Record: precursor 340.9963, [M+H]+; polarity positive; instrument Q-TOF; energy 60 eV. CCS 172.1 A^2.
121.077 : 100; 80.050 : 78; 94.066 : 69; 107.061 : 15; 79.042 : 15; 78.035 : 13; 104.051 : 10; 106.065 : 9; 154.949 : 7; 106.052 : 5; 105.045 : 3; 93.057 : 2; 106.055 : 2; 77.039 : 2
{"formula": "C13H13BrN2O2S", "smiles": "CC(NS(=O)(=O)c1cccc(Br)c1)c1ccncc1"}
